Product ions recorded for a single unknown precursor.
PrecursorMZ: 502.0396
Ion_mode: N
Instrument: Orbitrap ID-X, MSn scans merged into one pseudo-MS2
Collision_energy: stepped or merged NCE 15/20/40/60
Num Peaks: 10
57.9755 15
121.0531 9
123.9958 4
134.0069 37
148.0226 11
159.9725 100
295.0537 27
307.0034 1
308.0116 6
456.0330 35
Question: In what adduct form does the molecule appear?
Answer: [M+HCOO]-
Question: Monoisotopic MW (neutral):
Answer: 457.0419
Question: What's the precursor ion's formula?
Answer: C23H18Cl2N3O4S-
Question: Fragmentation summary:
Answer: 456.0330 C22H16Cl2N3O2S-; 159.9725 C6H4Cl2N-; 148.0226 C8H6NS-; 134.0069 C7H4NS-; 123.9958 C6H3ClN-
Question: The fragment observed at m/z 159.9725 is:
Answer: C6H4Cl2N-
Question: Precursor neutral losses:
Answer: CH2O2 (formic acid from the adduct) to 456.0330
Question: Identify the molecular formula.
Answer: C22H17Cl2N3O2S
Question: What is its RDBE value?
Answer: 15
Question: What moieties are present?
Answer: urea; benzene ring; thiazole; aryl chloride
Question: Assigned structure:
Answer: Cc1cc(OCc2nc3ccccc3s2)ccc1NC(=O)Nc1ccc(Cl)c(Cl)c1
Question: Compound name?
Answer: diflapolin
